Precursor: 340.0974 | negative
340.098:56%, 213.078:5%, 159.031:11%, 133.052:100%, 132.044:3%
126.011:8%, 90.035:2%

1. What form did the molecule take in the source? [M-H]-
2. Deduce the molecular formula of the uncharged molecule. C17H16ClN5O
3. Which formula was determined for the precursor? C17H15ClN5O-
4. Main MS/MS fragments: 213.078 C11H9N4O-; 159.031 C7H3N4O-; 133.052 C6H5N4-; 126.011 C6H5ClN-
5. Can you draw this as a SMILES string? O=C(Nc1nc2cnccc2[nH]1)C1CCN(c2ccccc2Cl)C1
6. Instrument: Bruker timsTOF Pro 2
7. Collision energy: 20/40/60 eV combined
8. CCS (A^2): 180.2
